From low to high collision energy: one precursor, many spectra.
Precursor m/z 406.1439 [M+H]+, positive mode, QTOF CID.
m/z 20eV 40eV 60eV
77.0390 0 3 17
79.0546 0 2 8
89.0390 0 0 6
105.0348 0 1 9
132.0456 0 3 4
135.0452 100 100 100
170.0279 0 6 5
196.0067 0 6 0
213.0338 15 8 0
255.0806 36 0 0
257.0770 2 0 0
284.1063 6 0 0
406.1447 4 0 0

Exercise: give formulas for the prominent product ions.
135.0452 C8H7O2+, 77.0390 C6H5+
What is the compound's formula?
C19H23N3O5S
What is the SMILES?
CC(C)NS(=O)(=O)c1cccc(CNC(=O)NCc2ccc3c(c2)OCO3)c1
